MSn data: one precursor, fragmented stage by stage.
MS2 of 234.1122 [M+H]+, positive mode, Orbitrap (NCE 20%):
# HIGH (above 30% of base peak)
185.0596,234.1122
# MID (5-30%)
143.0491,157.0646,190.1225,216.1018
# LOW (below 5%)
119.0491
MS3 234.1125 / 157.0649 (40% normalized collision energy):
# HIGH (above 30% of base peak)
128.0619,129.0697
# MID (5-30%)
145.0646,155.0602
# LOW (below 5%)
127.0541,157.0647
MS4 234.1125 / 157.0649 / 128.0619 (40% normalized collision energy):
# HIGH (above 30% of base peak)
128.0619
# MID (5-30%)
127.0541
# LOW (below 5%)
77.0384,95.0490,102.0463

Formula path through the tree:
C13H16NO3+, minus C2H7NO2 gives C11H9O+, minus CHO gives C10H8+
Question: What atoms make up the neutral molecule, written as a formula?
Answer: C13H15NO3
Question: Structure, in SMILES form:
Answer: CN1C(=O)CCC(C(=O)O)C1c1ccccc1
Question: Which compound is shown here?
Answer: 1-methyl-6-oxo-2-phenylpiperidine-3-carboxylic acid
